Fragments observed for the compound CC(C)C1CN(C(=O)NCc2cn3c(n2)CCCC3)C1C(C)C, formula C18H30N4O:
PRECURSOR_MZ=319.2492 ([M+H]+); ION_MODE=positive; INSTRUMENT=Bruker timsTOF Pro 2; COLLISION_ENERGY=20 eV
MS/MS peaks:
135.092 11 C8H11N2+
142.160 10 C9H20N+
178.098 100 C9H12N3O+
319.249 21 C18H31N4O+
CCS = 186.1
